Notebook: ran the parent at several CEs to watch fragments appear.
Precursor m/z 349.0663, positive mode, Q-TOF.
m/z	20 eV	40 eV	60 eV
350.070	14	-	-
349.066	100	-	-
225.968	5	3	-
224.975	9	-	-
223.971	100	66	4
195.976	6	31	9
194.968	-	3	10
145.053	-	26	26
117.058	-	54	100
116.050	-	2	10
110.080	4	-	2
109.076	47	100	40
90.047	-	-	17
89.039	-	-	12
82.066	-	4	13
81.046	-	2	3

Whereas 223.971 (C9H7BrNO+) is the most intense fragment under gentle conditions, 117.058 (C8H7N+) prevails under harsh ones.
ADDUCT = [M+H]+
FRAGMENTS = 223.971 C9H7BrNO+, 195.976 C8H7BrN+, 117.058 C8H7N+, 109.076 C6H9N2+
FORMULA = C15H17BrN4O
SMILES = Cn1cc(CCNC(=O)c2cc(Br)cnc2C2CC2)cn1
